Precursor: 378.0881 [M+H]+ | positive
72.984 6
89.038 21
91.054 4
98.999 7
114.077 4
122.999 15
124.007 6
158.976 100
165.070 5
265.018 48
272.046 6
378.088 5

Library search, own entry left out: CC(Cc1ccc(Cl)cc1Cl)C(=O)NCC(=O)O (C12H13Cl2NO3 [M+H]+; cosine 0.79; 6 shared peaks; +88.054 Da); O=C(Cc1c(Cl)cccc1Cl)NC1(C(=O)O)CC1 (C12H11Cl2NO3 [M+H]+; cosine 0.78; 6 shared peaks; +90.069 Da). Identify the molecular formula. C17H17Cl2N5O. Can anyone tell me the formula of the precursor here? C17H18Cl2N5O+. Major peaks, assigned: 265.018 C14H11Cl2O+; 158.976 C7H5Cl2+; 124.007 C7H5Cl+; 122.999 C7H4Cl+; 114.077 C3H8N5+; 91.054 C7H7+; 89.038 C7H5+. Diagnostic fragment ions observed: 91.054 = benzyl/tropylium. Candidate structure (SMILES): CCn1nnc(NCc2ccccc2OCc2ccc(Cl)cc2Cl)n1. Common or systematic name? N-{2-[(2,4-dichlorobenzyl)oxy]benzyl}-2-ethyl-2H-tetrazol-5-amine. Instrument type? Orbitrap ID-X, MSn scans merged into one pseudo-MS2. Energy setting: NCE 15/20/40/60 merged.
